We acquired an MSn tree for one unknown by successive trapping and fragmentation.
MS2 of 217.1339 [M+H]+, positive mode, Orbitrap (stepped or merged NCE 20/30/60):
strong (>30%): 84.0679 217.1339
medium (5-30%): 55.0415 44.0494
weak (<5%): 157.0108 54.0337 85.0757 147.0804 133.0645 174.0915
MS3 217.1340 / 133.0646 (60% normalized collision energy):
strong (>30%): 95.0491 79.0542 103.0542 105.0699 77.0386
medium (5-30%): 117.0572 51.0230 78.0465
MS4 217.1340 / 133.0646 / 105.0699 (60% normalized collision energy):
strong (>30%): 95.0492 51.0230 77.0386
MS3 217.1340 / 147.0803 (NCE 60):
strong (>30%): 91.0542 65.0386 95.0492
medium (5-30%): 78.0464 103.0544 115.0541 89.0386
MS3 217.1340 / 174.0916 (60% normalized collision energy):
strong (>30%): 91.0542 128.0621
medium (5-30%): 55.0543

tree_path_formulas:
C13H17N2O+, minus C4H8N2 gives C9H9O+, minus CO gives C8H9+
C13H17N2O+, minus C3H6N2 gives C10H11O+
C13H17N2O+, minus C2H5N gives C11H12NO+
Formula: C13H16N2O
Smiles: C1(c2ccccc2OCC2=NCCN2)CC1
Name: cirazoline
